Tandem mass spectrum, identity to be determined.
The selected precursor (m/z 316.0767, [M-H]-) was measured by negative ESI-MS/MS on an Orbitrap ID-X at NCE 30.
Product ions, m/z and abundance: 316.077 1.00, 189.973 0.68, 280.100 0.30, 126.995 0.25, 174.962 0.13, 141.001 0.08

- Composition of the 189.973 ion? C6H5ClNO2S-
- Molecular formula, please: C14H20ClNO3S
- Groups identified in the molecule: alcohol, sulfonamide, benzene ring, aryl chloride
- Suggested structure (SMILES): O=S(=O)(NCC(O)C1CCCCC1)c1ccccc1Cl
